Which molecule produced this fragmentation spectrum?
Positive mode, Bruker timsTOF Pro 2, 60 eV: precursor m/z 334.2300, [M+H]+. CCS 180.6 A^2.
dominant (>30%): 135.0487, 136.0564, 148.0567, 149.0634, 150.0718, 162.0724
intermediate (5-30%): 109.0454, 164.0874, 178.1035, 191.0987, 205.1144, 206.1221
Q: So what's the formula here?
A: C19H28FN3O
Q: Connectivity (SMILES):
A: CC(NC(=O)C1CCCC1)c1cc(F)ccc1N1CCN(C)CC1
Q: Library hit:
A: N-{1-[5-fluoro-2-(4-methylpiperazin-1-yl)phenyl]ethyl}cyclopentanecarboxamide
